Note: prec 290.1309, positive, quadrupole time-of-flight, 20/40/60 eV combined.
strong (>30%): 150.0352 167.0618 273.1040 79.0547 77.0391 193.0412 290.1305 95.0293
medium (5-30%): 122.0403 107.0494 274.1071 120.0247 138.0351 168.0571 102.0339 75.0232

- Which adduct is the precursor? [M+H]+
- Which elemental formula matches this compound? C15H16FN3O2
- Characteristic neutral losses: H3N (ammonia) to 273.1040
- Calc. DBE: 9
- Assigned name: rac-(1R,2R,4S,5S)-4-amino-N-[(5-fluoro-1,2-benzoxazol-3-yl)methyl]bicyclo[3.1.0]hexane-2-carboxamide
- Output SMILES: NC1CC(C(=O)NCc2noc3ccc(F)cc23)C2CC12
